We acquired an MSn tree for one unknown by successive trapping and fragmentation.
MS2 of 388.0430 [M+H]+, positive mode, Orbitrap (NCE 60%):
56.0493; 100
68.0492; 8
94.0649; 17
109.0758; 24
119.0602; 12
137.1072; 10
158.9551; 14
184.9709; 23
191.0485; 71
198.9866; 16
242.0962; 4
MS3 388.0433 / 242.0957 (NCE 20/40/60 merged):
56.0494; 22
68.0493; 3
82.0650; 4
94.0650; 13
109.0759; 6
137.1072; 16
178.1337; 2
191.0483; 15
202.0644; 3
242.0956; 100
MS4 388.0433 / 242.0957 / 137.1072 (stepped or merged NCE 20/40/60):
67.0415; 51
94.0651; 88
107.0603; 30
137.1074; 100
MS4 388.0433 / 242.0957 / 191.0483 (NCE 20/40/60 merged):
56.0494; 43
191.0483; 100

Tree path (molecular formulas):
C13H19BrN5O2S+, minus C3H3BrN2 gives C10H16N3O2S+
Molecular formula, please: C13H18BrN5O2S
Suggested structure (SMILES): CCn1cc(S(=O)(=O)N2CC(Cn3cc(Br)cn3)C2)nc1C
